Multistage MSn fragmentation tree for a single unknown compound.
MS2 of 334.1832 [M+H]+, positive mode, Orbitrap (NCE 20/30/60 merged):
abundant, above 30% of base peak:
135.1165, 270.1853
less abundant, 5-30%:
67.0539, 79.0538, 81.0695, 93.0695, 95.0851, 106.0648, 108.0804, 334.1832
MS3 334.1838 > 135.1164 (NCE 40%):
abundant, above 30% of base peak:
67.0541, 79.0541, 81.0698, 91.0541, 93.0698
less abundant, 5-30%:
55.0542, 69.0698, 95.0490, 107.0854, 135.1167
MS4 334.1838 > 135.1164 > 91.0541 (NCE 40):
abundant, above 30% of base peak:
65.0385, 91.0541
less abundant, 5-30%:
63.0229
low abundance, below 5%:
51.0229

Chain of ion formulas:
C19H28NO2S+ -(C9H13NO2S)-> C10H15+ -(C3H8)-> C7H7+
1. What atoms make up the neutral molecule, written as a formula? C19H27NO2S
2. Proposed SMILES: C[S+]([O-])Cc1cccc(NC(=O)C2CCC3CCCCC3C2)c1
